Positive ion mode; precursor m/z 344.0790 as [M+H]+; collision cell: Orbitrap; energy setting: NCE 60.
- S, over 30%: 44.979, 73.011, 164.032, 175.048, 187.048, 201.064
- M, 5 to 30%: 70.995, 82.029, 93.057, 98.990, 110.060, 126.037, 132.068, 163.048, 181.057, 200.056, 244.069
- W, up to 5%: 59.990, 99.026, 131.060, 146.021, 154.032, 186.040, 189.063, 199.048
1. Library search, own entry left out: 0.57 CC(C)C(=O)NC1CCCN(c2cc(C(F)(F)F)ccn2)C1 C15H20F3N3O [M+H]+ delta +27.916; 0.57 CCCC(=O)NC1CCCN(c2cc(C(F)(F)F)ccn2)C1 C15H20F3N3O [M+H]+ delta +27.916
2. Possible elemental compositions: C9H18ClN5O5S (0.0 ppm), C13H12F3N5OS (+0.8 ppm), C12H19F2NO4S2 (-1.8 ppm), C12H23Cl2N3S2 (+2.0 ppm), C11H19Cl2F4NO2 (-3.4 ppm); 45 CHNOPSFCl formulas within 5 ppm
3. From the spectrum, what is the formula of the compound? C13H12F3N5OS
4. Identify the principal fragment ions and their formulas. 201.064 C9H8F3N2+; 187.048 C8H6F3N2+; 181.057 C9H7F2N2+; 175.048 C7H6F3N2+; 82.029 C4H4NO+
5. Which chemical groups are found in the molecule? amide; pyridine; trifluoromethyl
6. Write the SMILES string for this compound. Cc1nnsc1C(=O)NC1CN(c2cc(C(F)(F)F)ccn2)C1
